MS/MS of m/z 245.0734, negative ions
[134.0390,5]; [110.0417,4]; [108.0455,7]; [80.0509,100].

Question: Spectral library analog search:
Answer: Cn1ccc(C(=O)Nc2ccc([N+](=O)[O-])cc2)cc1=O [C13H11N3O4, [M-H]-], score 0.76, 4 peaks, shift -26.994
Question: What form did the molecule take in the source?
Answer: [M-H]-
Question: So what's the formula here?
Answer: C13H11FN2O2
Question: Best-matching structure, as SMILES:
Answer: Fc1ccc(NC(=O)c2ccn(C)c(=O)c2)cc1
Question: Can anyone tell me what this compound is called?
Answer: N-(4-fluorophenyl)-1-methyl-2-oxo-1,2-dihydropyridine-4-carboxamide
Question: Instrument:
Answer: Bruker timsTOF Pro 2
Question: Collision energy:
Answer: 60 eV
Question: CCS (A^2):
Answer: 155.2
